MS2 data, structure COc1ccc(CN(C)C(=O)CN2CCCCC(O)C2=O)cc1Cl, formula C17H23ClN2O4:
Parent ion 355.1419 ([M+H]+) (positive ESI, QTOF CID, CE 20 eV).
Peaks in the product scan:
Mass|INTENSITY
114.0916|3
142.0876|24
155.0270|92
170.0819|100
